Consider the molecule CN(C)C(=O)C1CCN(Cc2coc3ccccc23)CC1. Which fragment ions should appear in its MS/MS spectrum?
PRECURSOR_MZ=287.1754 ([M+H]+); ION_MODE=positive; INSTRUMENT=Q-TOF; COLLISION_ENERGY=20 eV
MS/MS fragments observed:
over 30%: [287.176 [C17H23N2O2+],242.118 [C15H16NO2+],131.050 [C9H7O+]]
5 to 30%: [155.118 [C8H15N2O+]]
up to 5%: [214.123 [C14H16NO+],82.066 [C5H8N+]]
